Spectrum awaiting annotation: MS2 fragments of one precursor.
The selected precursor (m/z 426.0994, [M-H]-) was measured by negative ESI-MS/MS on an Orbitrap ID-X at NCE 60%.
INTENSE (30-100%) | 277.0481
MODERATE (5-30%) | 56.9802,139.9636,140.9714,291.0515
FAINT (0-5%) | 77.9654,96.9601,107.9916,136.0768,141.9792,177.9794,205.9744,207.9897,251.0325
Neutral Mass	427.1058
Precursor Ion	C18H24N3O3S3-
Fragments	277.0481 C13H13N2OS2-
Formula	C18H25N3O3S3
Rdbe	8
Groups	amide; sulfonamide; pyrrolidine; thiophene; thiazole
Smiles	C1CCCN1C(=O)c1sc(-c2csc(S(=O)(=O)NC(C)(C)CC)c2)nc1C
Name	4-[4-METHYL-5-(PYRROLIDINE-1-CARBONYL)-1,3-THIAZOL-2-YL]-N-(2-METHYLBUTAN-2-YL)THIOPHENE-2-SULFONAMIDE
